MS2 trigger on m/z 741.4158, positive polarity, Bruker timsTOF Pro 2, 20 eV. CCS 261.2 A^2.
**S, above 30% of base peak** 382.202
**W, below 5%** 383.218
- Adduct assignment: [2M+Na]+
- Which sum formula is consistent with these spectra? C19H26FN5O
